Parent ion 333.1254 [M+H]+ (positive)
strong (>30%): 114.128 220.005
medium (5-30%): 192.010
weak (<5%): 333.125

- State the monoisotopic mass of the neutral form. 332.1170
- Formula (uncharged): C15H19F3N2OS
- Functional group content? amide; thioether; pyridine; piperidine; trifluoromethyl
- SMILES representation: CC1CC(C)CN(C(=O)CSc2ccc(C(F)(F)F)cn2)C1
- Annotated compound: 1-(3,5-dimethylpiperidin-1-yl)-2-{[5-(trifluoromethyl)pyridin-2-yl]sulfanyl}ethan-1-one
- MS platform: Bruker timsTOF Pro 2
- Energy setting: 20 eV
